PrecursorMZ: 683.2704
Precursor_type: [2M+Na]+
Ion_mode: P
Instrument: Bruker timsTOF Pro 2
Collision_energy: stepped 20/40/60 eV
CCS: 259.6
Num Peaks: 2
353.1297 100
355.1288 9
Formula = C18H22N2O2S
